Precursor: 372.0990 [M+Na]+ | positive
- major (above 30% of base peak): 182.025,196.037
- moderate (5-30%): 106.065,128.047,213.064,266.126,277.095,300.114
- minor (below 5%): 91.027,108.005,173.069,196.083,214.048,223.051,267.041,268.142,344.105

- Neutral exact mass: 349.1096
- Give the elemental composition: C16H19N3O4S
- Formula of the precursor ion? C16H19N3NaO4S+
- What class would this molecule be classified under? Lactams / Beta lactams
- Natural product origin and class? Amino acids and Peptides > β-lactams > Penicillins
- What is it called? Ampicillin
- Please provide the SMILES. CC1(C)SC2C(NC(=O)C(N)c3ccccc3)C(=O)N2C1C(=O)O
- Taxonomic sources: Streptomyces niveus, Streptomyces koyangensis, Streptomyces hygroscopicus, Streptomyces albidoflavus
- Which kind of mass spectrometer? Orbitrap ID-X
- CE: NCE 30%
